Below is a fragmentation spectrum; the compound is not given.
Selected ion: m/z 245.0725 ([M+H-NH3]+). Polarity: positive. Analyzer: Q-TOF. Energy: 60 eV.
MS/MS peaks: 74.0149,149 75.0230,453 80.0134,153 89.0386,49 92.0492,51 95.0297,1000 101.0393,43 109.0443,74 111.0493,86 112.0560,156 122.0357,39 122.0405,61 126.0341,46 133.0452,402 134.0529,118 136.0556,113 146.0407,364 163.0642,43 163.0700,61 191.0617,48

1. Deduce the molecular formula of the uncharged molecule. C13H12FN3O2
2. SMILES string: NC(=O)CCn1nc(-c2ccc(F)cc2)ccc1=O
